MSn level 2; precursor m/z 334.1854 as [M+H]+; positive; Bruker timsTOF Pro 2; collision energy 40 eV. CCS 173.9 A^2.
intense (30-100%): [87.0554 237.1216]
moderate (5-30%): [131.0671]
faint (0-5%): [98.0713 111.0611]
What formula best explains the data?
C14H22F3N5O
Structure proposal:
CCc1nncn1CCNC(=O)NC1CCCC(C(F)(F)F)C1
